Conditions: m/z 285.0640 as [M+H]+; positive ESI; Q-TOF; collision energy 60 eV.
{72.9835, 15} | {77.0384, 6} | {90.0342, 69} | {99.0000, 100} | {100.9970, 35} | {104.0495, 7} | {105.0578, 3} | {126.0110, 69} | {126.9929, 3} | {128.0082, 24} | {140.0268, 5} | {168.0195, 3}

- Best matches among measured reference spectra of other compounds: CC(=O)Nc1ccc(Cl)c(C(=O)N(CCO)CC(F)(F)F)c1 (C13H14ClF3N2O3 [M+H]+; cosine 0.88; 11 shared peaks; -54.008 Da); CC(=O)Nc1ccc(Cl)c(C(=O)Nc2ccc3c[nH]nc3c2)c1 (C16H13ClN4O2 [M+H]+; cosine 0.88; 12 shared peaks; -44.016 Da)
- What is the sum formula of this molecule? C12H13ClN2O4
- Fragment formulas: 140.0268 C7H7ClN+, 126.0110 C6H5ClN+, 104.0495 C7H6N+, 90.0342 C6H4N+, 77.0384 C6H5+
- Best-matching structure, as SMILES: CC(=O)Nc1ccc(Cl)c(C(=O)NC(C)C(=O)O)c1
